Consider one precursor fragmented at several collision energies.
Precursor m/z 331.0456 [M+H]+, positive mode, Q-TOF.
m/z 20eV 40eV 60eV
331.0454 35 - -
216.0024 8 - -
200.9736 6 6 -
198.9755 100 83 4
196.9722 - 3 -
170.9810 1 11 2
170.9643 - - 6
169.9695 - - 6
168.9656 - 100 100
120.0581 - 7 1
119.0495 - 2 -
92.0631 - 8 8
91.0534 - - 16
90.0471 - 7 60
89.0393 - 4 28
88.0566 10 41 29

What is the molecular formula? C13H16BrFN2O2. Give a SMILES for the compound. COc1ccc(Br)cc1CNC(=O)C1CC(F)CN1. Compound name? (2R,4S)-N-[(5-bromo-2-methoxyphenyl)methyl]-4-fluoropyrrolidine-2-carboxamide.
